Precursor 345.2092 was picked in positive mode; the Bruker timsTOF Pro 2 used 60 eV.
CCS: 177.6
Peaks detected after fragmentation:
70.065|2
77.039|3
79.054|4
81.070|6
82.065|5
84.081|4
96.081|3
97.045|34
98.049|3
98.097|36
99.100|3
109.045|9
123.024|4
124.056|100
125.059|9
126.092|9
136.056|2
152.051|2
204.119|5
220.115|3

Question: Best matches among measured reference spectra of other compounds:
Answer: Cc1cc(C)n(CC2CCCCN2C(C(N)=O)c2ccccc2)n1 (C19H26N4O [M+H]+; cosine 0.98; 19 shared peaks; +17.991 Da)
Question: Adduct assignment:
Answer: [M+H]+
Question: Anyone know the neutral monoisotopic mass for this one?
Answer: 344.2012
Question: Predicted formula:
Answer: C19H25FN4O
Question: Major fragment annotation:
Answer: 126.092 C7H12NO+; 124.056 C7H7FN+; 109.045 C7H6F+; 98.097 C6H12N+; 97.045 C6H6F+
Question: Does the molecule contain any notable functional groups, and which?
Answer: amide, tertiary amine, benzene ring, piperidine, pyrazole, aryl fluoride
Question: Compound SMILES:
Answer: Cc1cc(C)n(CC2CCCCN2C(C(N)=O)c2ccc(F)cc2)n1
